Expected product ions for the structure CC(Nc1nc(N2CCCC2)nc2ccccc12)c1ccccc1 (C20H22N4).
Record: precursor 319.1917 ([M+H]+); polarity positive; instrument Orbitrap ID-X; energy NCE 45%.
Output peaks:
215.1295:100 105.0698:25 213.1140:5 319.1925:4 173.0825:3
